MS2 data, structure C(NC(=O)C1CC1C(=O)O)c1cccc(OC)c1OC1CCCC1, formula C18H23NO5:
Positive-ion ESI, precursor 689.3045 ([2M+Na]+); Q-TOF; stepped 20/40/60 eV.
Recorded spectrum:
Weak (≤ 5 %)	159.042 [C8H8NaO2+]
Medium (5–30 %)	244.132 [C13H19NNaO2+]
Strong (> 30 %)	356.148 [C18H23NNaO5+]
Ion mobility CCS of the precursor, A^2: 244.4
